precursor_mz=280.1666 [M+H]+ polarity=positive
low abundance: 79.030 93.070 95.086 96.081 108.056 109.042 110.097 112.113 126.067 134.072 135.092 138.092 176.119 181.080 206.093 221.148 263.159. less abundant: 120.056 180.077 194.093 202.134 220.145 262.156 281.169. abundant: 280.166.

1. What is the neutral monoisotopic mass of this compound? 279.1583
2. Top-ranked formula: C14H21N3O3
3. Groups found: ester, alcohol, methoxy, piperidine, pyrimidine
4. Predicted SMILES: COC(=O)c1cc(C)nc(N2CCC(C(C)O)CC2)n1
5. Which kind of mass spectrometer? Bruker timsTOF Pro 2
6. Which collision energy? stepped 20/40/60 eV
7. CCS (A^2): 168.6
